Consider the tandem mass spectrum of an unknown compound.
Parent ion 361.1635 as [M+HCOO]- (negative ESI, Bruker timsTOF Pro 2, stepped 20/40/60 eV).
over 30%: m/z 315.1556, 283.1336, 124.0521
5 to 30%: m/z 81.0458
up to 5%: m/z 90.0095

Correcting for [M+HCOO]-, the parent compound comes out at 361.1635 - 44.9982 = 316.1653 Da.
Mass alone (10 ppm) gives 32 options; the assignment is C15H20N6O2, error +1.7 ppm, RDBE 9.
Working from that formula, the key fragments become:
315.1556 C15H19N6O2-, loss of formic acid from the adduct (CH2O2)
283.1336 C14H15N6O-, loss of C2H6O3
124.0521 C5H6N3O-, loss of C11H15N3O3
90.0095 C4N3-, loss of C12H21N3O4
81.0458 C4H5N2-, loss of C12H16N4O4
Possible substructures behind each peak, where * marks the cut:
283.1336 *C1CC(CNC(=O)c2cnn(C)c2)N(c2ccncn2)C1
124.0521 *NC(=O)c1cnn(C)c1
90.0095 *N(*)c1ccncn1
81.0458 *c1cnn(C)c1
In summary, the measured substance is C(NC(=O)c1cnn(C)c1)C1CC(OC)CN1c1ccncn1, of composition C15H20N6O2.
